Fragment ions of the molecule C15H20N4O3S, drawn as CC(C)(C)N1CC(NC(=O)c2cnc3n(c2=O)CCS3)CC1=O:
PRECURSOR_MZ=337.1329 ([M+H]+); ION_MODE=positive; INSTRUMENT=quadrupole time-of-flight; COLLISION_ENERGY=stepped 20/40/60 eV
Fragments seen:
181.0071 [100] (C7H5N2O2S+); 281.0708 [40] (C11H13N4O3S+); 198.0336 [35]; 84.0444 [27] (C4H6NO+); 113.0173 [14] (C4H5N2S+); 337.1334 [7] (C15H21N4O3S+); 86.0058 [6]; 183.0035 [6]; 140.1073 [5] (C8H14NO+); 283.0685 [3];
200.0300 [2]
Collision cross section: 181.6
